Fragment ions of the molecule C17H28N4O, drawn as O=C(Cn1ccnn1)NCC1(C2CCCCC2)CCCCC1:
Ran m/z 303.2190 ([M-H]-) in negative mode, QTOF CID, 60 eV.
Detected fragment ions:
big peaks [30-100%]	68.0254	109.0409	219.1858
mid-size peaks [5-30%]	81.0460	82.0421	97.0435	109.0516
